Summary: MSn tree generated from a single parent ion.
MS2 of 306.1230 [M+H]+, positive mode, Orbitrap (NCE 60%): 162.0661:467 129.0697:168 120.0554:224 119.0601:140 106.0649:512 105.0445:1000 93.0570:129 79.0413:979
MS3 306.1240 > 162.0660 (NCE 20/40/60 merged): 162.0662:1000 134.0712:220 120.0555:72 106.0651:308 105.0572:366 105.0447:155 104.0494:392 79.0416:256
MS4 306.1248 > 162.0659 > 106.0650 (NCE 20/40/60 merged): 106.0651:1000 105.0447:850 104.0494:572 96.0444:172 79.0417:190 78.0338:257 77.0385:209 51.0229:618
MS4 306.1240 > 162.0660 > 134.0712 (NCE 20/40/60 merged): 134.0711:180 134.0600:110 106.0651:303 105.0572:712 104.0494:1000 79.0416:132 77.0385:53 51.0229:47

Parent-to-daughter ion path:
C18H16N3O2+ -(C10H8O)-> C8H8N3O+ -(CN2O)-> C7H8N+
C18H16N3O2+ -(C10H8O)-> C8H8N3O+ -(CO)-> C7H8N3+
Question: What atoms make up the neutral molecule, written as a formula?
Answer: C18H15N3O2
Question: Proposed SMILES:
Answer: O=C(COc1cccc2ccccc12)NN=Cc1cccnc1
